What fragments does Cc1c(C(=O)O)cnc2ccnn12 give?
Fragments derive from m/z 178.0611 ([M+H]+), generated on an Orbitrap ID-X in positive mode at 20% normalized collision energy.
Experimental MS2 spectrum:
>30%: [178.061]
5-30%: [160.051]
